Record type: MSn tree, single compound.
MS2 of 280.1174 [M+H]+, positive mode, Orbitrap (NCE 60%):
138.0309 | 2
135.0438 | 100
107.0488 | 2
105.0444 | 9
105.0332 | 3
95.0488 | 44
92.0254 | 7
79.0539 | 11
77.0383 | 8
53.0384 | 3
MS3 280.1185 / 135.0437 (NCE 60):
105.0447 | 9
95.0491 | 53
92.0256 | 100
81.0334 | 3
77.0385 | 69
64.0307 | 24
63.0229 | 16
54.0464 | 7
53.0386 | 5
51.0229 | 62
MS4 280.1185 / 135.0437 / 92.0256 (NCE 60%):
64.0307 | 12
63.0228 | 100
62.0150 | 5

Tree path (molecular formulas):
C14H18NO5+, minus C6H11NO3 gives C8H7O2+, minus C2H3O gives C6H4O+
- Candidate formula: C14H17NO5
- Proposed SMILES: c1cccc(OC)c1C(=O)N1CCOCC1CC(=O)O
